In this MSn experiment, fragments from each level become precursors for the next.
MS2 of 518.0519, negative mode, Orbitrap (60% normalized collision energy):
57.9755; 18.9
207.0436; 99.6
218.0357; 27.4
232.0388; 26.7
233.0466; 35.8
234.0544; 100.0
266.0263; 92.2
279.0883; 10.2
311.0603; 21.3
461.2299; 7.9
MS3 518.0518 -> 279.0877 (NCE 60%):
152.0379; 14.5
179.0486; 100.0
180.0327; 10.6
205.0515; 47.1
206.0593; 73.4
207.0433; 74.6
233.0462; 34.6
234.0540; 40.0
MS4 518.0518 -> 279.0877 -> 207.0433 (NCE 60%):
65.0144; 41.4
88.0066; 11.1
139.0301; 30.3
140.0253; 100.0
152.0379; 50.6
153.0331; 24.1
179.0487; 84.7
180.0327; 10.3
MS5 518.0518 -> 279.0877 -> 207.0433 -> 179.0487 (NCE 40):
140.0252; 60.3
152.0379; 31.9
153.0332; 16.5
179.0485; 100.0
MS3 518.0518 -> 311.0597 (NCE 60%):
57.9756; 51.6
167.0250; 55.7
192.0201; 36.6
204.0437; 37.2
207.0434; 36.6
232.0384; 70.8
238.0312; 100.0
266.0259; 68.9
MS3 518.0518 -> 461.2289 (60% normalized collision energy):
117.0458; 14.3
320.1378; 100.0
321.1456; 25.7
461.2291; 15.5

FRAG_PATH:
C25H17ClN5O2S2- -(C10H6ClNS2)-> C15H11N4O2-
- Precursor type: [M-H]-
- Assigned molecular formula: C25H18ClN5O2S2
- Likely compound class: Pyridines and derivatives / Phenylpyridines
- Annotated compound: Capadenoson
- Tentative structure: N#Cc1c(N)nc(SCc2csc(-c3ccc(Cl)cc3)n2)c(C#N)c1-c1ccc(OCCO)cc1
